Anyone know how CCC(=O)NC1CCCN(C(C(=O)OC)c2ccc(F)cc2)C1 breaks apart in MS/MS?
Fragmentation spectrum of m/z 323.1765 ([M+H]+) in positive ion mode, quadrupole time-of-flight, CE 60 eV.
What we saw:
peak_mz,I,annotation
211.0868,2.6,C13H11N2O+
140.1070,2.2,C8H14NO+
139.0560,100.0,C8H8FO+
123.0247,25.8,C7H4FO+
111.0608,11.0,C7H8F+
109.0452,93.4,C7H6F+
95.0295,18.5,C6H4F+
91.0546,13.9,C7H7+
84.0812,10.0,C5H10N+
83.0293,2.5,
82.0655,2.8,C5H8N+
